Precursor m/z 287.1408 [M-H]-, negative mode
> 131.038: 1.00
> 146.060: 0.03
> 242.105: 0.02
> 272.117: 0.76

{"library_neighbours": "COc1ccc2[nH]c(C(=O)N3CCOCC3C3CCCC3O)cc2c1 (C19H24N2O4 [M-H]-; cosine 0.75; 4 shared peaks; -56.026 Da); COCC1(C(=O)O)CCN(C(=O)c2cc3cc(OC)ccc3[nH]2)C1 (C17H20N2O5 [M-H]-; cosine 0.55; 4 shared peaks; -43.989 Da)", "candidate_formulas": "C11H23F3N2OS (-0.8 ppm), C16H20N2O3 (+2.4 ppm), C11H21ClN6O (+5.3 ppm); 20 CHNOPSFCl formulas within 10 ppm", "formula": "C16H20N2O3", "smiles": "COc1ccc2[nH]c(C(=O)NC3CCOC3(C)C)cc2c1", "instrument": "Bruker timsTOF Pro 2", "collision_energy": "40 eV", "ccs": "176.5"}
